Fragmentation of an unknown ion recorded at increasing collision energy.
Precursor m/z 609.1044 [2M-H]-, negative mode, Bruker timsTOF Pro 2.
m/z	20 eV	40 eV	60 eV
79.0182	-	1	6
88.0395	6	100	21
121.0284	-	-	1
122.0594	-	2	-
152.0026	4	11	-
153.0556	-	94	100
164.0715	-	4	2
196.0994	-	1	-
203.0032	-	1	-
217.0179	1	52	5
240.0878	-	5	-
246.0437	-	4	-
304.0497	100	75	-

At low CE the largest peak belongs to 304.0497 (C11H14NO7S-); by high CE, 153.0556 (C8H9O3-) is largest.
1. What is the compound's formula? C11H15NO7S
2. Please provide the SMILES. COC(=O)c1c(C)oc(C)c1S(=O)(=O)N(C)CC(=O)O
